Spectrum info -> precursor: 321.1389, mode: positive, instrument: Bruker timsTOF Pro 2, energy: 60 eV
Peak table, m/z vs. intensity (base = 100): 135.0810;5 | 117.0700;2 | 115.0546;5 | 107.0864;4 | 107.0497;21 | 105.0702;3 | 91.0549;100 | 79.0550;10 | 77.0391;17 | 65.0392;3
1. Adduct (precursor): [M+H]+
2. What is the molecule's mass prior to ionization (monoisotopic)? 320.1307
3. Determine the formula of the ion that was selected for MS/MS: C15H21N4O2S+
4. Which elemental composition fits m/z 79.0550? C6H7+
5. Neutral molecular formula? C15H20N4O2S
6. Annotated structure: CCOc1ccccc1CN(C)CC(=O)Nc1nnc(C)s1
